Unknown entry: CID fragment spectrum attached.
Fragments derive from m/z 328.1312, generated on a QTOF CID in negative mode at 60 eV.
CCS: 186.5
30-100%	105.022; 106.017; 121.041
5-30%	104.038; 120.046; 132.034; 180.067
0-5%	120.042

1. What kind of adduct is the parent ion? [M-H]-
2. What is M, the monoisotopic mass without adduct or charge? 329.1376
3. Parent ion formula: C17H18N3O4-
4. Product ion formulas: 180.067 C9H10NO3-, 132.034 C7H4N2O-, 120.046 C7H6NO-, 105.022 C6H3NO-, 104.038 C6H4N2-
5. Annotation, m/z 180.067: C9H10NO3-
6. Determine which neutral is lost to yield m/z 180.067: C8H8N2O
7. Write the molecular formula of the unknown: C17H19N3O4
8. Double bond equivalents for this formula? 10
9. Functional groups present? carboxylic acid, amide, furan, pyrazole
10. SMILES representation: Cn1cc(-c2ccoc2C(=O)NC2CC3CC(C(=O)O)CC32)cn1
